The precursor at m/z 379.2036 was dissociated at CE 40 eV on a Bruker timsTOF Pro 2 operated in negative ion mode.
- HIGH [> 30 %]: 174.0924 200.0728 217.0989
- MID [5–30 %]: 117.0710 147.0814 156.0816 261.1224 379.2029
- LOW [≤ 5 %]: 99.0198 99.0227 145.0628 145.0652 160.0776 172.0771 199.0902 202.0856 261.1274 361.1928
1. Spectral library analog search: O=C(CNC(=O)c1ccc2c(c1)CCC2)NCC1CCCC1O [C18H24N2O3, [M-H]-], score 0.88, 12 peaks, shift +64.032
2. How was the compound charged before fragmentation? [M-H]-
3. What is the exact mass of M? 380.2100
4. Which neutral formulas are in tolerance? C23H28N2O3 (+2.3 ppm), C13H29FN8O2S (-2.5 ppm), C18H34FO5P (-5.0 ppm), C18H37ClN2S2 (+5.8 ppm), C13H32N8OS2 (-8.3 ppm); 53 CHNOPSFCl formulas within 10 ppm
5. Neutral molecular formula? C23H28N2O3
6. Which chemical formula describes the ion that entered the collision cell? C23H27N2O3-
7. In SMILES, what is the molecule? C(NC(=O)CNC(=O)c1ccc2c(c1)CCC2)C(CO)Cc1ccc(C)cc1
